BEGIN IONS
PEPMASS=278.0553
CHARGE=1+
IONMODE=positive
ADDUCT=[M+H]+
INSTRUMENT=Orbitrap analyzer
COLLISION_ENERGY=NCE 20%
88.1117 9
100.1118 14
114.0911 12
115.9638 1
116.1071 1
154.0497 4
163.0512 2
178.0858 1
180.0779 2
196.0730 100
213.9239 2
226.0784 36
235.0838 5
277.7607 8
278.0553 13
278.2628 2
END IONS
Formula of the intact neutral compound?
C6H17NO7P2
Main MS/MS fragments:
196.0730 C6H15NO4P+, 114.0911 C6H12NO+, 100.1118 C6H14N+
